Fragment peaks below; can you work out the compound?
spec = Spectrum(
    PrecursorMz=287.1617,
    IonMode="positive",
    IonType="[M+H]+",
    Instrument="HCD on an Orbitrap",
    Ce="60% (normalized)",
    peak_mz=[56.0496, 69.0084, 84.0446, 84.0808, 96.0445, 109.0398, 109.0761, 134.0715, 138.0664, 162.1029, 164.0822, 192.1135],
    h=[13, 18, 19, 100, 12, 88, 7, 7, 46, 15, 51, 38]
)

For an [M+H]+ ion, the uncharged species has mass 287.1617 - 1.0073 = 286.1544 Da.
Candidate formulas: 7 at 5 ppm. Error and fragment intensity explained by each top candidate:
C14H18N6O +0.7 ppm, 100%
C14H26N2S2 +2.4 ppm, 29%
C11H19FN6O2 -3.2 ppm, 100%
Parsimony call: C14H18N6O (+0.7 ppm, RDBE 9) beats C11H19FN6O2, which covers the fragments equally but needs more heteroatom kinds.
Reading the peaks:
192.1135 C10H14N3O+, loss of C4H5N3
164.0822 C8H10N3O+, loss of C6H9N3
138.0664 C6H8N3O+, loss of C8H11N3
109.0398 C5H5N2O+, loss of C9H14N4
84.0808 C5H10N+, loss of C9H9N5O; tetrahydropyridinium (piperidine type)
Substructures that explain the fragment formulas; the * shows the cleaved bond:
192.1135 *C1CCCN(c2nc(C)cc(=O)[nH]2)C1
109.0398 *c1nc(C)cc(=O)[nH]1
84.0808 *C1CCCN(*)C1
Confirmed: Cc1cc(=O)[nH]c(N2CCCC(Nc3cnccn3)C2)n1 (C14H18N6O).
